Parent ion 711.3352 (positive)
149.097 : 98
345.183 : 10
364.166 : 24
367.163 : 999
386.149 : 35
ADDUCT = [2M+Na]+
NEUTRAL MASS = 344.1736
FORMULA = C19H24N2O4
FRAGMENTS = 367.163 C19H24N2NaO4+, 149.097 C10H13O+
SMILES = COc1c(C)cc(CN(C)C(=O)C(C)NC(=O)c2ccoc2)cc1C
INSTRUMENT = Bruker timsTOF Pro 2
COLLISION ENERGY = stepped 20/40/60 eV
CCS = 260.6
